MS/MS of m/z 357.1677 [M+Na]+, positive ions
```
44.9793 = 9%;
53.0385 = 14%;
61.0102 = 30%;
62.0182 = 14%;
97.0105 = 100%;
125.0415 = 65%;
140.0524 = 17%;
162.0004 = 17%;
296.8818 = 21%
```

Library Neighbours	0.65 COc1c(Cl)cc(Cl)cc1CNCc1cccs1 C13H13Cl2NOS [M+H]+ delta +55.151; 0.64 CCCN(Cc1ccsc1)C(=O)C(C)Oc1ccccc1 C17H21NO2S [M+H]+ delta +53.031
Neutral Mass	334.1780
Formula	C19H26O5
Precursor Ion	C19H26NaO5+
Fragments	53.0385 C4H5+
Smiles	O1c2c(c(C(=O)OC)c3c(c2OC)OC(C)(C)CC3)CCC1(C)C
Instrument	Orbitrap ID-X, MSn scans merged into one pseudo-MS2
Collision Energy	NCE 20/30/40/60 merged
